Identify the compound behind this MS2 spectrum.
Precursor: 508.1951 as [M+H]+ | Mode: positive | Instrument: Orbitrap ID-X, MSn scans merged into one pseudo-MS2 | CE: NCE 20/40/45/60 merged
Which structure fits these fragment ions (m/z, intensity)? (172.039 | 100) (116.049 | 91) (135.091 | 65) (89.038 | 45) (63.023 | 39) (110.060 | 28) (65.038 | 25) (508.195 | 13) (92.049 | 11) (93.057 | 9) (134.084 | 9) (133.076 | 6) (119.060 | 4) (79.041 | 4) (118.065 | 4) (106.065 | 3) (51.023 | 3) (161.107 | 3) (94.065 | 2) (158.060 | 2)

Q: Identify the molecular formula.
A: C27H24F3N5O2
Q: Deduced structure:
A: O=C(Nc1cc(C(F)(F)F)ccc1N1CCN(Cc2ccccn2)CC1)c1ccc(-c2ccncc2)o1
Q: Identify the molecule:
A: SPHINX31
